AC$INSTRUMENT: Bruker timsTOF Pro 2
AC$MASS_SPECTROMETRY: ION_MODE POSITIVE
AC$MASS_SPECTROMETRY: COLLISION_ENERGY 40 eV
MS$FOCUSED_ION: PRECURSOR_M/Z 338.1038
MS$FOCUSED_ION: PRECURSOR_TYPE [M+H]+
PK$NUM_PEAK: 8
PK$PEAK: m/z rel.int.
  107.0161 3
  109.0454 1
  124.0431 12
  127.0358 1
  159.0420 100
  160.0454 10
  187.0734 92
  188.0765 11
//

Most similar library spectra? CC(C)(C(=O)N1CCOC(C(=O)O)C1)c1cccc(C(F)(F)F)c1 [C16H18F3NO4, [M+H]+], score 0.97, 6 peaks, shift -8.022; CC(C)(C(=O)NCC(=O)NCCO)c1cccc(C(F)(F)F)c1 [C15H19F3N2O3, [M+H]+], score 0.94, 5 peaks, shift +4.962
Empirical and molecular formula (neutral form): C14H18F3NO3S
What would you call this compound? N-(2-methanesulfonylethyl)-2-methyl-2-[3-(trifluoromethyl)phenyl]propanamide
Molecular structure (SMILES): CC(C)(C(=O)NCCS(C)(=O)=O)c1cccc(C(F)(F)F)c1
